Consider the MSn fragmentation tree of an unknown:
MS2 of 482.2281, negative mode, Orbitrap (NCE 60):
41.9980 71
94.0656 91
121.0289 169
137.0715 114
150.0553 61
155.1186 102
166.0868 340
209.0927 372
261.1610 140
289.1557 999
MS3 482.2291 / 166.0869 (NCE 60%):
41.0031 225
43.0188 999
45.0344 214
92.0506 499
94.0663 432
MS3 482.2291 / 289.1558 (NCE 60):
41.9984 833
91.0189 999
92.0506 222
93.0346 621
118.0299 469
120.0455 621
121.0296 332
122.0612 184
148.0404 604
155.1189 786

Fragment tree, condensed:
C26H32N3O6-, minus C17H20N2O4 gives C9H12NO2-
C26H32N3O6-, minus C10H11NO3 gives C16H21N2O3-
Which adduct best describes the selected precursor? [M-H]-
Top-ranked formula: C26H33N3O6
Report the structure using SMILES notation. c1(C(=O)OCC)c(C)[nH]c(C(=O)N2CCC(C(C)C(=O)NCc3ccc4c(c3)OCO4)CC2)c1C
